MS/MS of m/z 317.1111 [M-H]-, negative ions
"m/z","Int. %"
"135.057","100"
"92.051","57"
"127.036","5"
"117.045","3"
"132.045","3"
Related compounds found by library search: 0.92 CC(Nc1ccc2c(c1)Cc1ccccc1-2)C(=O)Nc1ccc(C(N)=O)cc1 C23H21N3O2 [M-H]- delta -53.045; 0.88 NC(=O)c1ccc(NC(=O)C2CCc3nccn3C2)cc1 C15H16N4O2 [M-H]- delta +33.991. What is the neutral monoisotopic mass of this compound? 318.1180. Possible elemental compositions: C10H16F2N8S (-0.9 ppm), C17H16F2N2O2 (+1.2 ppm), C12H25ClFO4P (+6.5 ppm), C9H24Cl2N6S (+7.4 ppm), C14H20F2N2O2S (-9.4 ppm); 55 CHNOPSFCl formulas within 10 ppm. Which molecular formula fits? C17H16F2N2O2. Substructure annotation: amide, benzene ring, aryl fluoride. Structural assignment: NC(=O)c1cccc(NC(=O)CCCc2ccc(F)c(F)c2)c1. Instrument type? Bruker timsTOF Pro 2. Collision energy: 60 eV. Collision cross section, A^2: 177.9.
